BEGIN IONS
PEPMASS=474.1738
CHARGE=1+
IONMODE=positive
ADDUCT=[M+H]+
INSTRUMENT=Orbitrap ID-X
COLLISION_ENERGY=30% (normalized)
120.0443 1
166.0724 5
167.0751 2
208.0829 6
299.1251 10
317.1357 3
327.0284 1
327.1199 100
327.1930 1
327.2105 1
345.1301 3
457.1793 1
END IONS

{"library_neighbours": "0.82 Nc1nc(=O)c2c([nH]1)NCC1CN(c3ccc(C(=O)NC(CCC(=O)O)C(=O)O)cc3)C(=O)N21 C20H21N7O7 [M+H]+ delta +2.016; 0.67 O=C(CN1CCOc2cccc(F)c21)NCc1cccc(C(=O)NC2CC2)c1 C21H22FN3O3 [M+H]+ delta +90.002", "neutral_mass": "473.1659", "candidate_formulas": "C20H23N7O7 (+1.3 ppm), C18H33FNO8PS (+3.5 ppm), C21H24FN7O3S (+4.2 ppm); 132 CHNOPSFCl formulas within 5 ppm", "formula": "C20H23N7O7", "fragments": "345.1301 C15H17N6O4+, 327.1199 C15H15N6O3+, 299.1251 C14H15N6O2+, 208.0829 C8H10N5O2+, 166.0724 C6H8N5O+", "neutral_losses": "C5H7NO3 (pyroglutamic acid) to 345.1301", "class": "Pterins and derivatives", "np_class": "Alkaloids; Pseudoalkaloids", "name": "Calcium levofolinate", "smiles": "c12[nH]c(N)nc(=O)c1N(C=O)C(CNc1ccc(C(=O)NC(CCC(=O)O)C(=O)O)cc1)CN2", "reported_from": "Homo sapiens"}
